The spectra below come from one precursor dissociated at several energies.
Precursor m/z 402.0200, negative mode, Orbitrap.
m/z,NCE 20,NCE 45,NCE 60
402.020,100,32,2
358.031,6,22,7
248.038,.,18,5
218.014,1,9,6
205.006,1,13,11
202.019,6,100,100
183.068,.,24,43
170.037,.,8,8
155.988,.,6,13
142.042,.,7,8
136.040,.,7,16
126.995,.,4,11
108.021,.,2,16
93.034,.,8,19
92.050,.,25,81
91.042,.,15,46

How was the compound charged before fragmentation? [M-H]-
Neutral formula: C19H14ClNO5S
Connectivity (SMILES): c1(Oc2ccccc2Cl)ccc(S(=O)(=O)Nc2cccc(C(=O)O)c2)cc1
